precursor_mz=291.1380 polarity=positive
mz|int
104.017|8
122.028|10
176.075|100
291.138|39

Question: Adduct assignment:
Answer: [M+H]+
Question: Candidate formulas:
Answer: C12H22N2O4S (+2.4 ppm), C15H21F3S (-3.0 ppm), C14H20F2O4 (-7.7 ppm), C18H17F3 (+8.6 ppm); 27 CHNOPSFCl formulas within 10 ppm
Question: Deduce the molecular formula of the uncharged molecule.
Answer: C12H22N2O4S
Question: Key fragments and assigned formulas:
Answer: 176.075 C7H14NO2S+; 122.028 C3H8NO2S+; 104.017 C3H6NOS+
Question: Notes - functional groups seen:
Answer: amide, sulfone, tertiary amine, morpholine
Question: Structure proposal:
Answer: O=S1(=O)CCC(C)N(CC(=O)N2CCOCC2)CC1
Question: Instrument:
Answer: Bruker timsTOF Pro 2
Question: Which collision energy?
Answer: 20/40/60 eV combined
Question: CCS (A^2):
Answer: 168.1
